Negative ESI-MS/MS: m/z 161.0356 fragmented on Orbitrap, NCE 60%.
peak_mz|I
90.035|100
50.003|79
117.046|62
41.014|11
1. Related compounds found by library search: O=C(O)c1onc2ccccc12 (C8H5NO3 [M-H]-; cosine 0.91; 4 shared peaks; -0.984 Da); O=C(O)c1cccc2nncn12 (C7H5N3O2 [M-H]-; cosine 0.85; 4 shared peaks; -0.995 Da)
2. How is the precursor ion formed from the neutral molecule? [M-H]-
3. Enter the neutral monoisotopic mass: 162.0429
4. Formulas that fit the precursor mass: C8H6N2O2 (-0.3 ppm)
5. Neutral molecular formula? C8H6N2O2
6. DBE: 7
